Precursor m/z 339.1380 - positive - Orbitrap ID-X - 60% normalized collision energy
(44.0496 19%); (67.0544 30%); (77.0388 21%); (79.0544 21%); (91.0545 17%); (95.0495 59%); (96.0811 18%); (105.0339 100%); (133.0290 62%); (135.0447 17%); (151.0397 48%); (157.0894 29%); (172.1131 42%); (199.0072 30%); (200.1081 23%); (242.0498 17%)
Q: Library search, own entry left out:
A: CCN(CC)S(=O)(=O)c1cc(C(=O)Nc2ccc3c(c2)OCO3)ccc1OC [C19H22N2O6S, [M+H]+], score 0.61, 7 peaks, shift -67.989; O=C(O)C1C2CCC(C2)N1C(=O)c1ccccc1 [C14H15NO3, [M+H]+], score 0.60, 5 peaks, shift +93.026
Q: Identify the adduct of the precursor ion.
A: [M+H]+
Q: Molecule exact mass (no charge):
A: 338.1300
Q: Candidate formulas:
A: C16H22N2O4S (+2.1 ppm), C15H24ClFO5 (+3.2 ppm), C12H21F2N4O3P (-3.6 ppm), C19H18F4O (+4.0 ppm), C11H23ClN6O2S (+4.6 ppm); 31 CHNOPSFCl formulas within 5 ppm
Q: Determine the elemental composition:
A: C16H22N2O4S
Q: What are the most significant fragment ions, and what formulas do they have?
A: 199.0072 C8H7O4S+, 172.1131 C12H14N+, 133.0290 C8H5O2+, 105.0339 C7H5O+, 95.0495 C6H7O+
Q: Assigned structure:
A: C=C1CCN(C(=O)c2ccc(OC)c(S(=O)(=O)N(C)C)c2)CC1
